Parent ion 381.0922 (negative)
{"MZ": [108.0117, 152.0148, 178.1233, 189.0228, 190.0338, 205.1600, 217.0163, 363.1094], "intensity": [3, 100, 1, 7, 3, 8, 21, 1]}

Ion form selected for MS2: [M-H]-. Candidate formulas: C20H16ClFN4O (-0.5 ppm), C17H19FN2O5S (-1.0 ppm), C23H14F4O (+3.7 ppm); 170 CHNOPSFCl formulas within 10 ppm. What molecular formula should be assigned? C17H19FN2O5S. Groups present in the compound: amide, sulfonamide, benzene ring, furan, aryl fluoride. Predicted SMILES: CN(C)S(=O)(=O)c1cc(C(=O)Nc2ccc(F)cc2OCC2CC2)co1. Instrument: Bruker timsTOF Pro 2. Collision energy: 60 eV. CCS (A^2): 195.8.
